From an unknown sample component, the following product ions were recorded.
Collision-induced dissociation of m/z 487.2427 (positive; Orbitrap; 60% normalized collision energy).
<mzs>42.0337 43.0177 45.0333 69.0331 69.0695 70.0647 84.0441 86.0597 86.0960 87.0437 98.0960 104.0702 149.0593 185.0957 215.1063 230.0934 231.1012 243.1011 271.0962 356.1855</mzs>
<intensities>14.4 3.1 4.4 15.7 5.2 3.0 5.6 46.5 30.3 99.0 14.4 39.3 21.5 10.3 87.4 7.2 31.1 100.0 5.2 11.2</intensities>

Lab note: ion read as [M+H]+, so M = 487.2427 - 1.0073 = 486.2354 Da.
Of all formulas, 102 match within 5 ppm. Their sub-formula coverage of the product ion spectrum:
C20H35N6O6P -0.3 ppm, 99%
C27H35FN2O3S +0.4 ppm, 97%
C21H35ClN6O5 -0.7 ppm, 79%
C19H31FN8O6 +0.7 ppm, 99%
C26H34N2O7 -2.4 ppm, 100%
Tie-break: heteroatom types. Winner C26H34N2O7 (-2.4 ppm, RDBE 11); runner-up C20H35N6O6P needs more element kinds.
Product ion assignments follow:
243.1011 C15H15O3+, loss of C11H20N2O4
231.1012 C14H15O3+, loss of C12H20N2O4
215.1063 C14H15O2+, loss of C12H20N2O5
104.0702 C4H10NO2+, loss of C22H25NO5
87.0437 C4H7O2+, loss of C22H28N2O5
86.0960 C5H12N+, loss of C21H23NO7; leucine/isoleucine immonium
86.0597 C4H8NO+, loss of C22H27NO6
Substructure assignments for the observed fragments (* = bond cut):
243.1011 *COc1ccc2c3c(c(=O)oc2c1C)CCCC3
231.1012 *Oc1ccc2c3c(c(=O)oc2c1C)CCCC3
215.1063 *c1ccc2c3c(c(=O)oc2c1C)CCCC3
104.0702 *NCCCC(=O)O
Best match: EiM07-17383 (C26H34N2O7), SMILES Cc1c(OCC(=O)NC(CC(C)C)C(=O)NCCCC(=O)O)ccc2c3c(c(=O)oc12)CCCC3
